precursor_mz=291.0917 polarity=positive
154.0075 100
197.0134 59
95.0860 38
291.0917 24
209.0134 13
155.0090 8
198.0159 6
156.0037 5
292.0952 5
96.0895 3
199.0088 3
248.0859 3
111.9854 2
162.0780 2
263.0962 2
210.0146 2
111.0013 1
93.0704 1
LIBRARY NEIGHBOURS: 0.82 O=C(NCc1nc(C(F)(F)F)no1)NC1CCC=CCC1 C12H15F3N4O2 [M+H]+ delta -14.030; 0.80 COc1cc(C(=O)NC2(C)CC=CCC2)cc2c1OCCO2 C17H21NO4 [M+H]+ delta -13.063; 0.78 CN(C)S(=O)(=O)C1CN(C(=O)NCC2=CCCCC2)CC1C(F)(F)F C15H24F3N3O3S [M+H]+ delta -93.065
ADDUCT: [M+H]+
FORMULA: C13H14N4O2S
FRAGMENTS: 209.0134 C7H5N4O2S+; 197.0134 C6H5N4O2S+; 154.0075 C5H4N3OS+; 95.0860 C7H11+
SMILES: n1nc(C(=O)NCC23CCCC2C3)oc1-c1cscn1
INSTRUMENT: Bruker timsTOF Pro 2
COLLISION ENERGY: 20 eV
CCS: 174.3
